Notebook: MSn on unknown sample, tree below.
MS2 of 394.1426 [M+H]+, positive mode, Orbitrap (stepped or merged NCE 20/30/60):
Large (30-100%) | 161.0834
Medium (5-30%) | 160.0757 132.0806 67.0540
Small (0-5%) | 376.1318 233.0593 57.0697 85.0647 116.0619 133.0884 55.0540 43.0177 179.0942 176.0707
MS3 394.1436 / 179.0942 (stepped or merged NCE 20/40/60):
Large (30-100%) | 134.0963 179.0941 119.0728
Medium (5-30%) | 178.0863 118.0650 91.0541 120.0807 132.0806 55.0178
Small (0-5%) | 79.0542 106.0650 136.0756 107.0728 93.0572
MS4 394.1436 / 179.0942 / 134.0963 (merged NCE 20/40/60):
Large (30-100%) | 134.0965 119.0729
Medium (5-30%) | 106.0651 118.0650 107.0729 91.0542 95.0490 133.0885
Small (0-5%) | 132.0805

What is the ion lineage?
C18H24N3O5S+, minus C8H11N2O3S gives C10H13NO2+, minus CHO2 gives C9H12N+
Formula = C18H23N3O5S
Smiles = CN(c1cccc(CCC(=O)O)c1)S(=O)(=O)c1cnn(C2CCOCC2)c1
